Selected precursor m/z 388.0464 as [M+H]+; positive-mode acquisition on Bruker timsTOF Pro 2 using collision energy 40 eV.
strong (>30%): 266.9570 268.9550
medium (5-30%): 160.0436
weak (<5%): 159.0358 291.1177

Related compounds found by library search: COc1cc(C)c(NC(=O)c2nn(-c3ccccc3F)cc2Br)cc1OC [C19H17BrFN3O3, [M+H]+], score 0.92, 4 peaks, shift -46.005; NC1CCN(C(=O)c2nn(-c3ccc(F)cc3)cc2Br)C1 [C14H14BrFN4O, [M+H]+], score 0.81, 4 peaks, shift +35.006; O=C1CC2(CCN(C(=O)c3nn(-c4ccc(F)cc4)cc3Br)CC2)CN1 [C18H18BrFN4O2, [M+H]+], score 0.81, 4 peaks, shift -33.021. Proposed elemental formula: C18H15BrFN3O. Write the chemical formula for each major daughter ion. 266.9570 C10H5BrFN2O+; 160.0436 C9H5FN2+; 159.0358 C9H4FN2+. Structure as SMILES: Cc1ccc(NC(=O)c2nn(-c3ccccc3F)cc2Br)c(C)c1.
